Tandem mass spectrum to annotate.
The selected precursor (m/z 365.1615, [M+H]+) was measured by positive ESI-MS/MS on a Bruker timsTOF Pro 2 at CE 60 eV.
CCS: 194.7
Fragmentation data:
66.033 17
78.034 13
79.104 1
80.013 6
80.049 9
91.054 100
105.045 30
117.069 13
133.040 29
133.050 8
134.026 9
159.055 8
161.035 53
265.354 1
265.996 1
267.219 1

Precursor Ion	C20H21N4O3+
Formula	C20H20N4O3
Groups	amide, benzene ring, pyridine, piperazine
Smiles	Cc1noc2ncc(C(=O)N3CCN(C(=O)Cc4ccccc4)CC3)cc12
